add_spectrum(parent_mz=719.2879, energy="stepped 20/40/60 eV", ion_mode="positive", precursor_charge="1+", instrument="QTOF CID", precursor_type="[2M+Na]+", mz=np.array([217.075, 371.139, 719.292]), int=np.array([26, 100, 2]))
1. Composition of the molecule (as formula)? C18H21FN2O4
2. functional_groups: carboxylic acid; amide; lactam; benzene ring; aryl fluoride
3. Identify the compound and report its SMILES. O=C(CC1(C(=O)O)CCCC1)Nc1cc(N2CCCC2=O)ccc1F
4. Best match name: 1-({[2-fluoro-5-(2-oxopyrrolidin-1-yl)phenyl]carbamoyl}methyl)cyclopentane-1-carboxylic acid
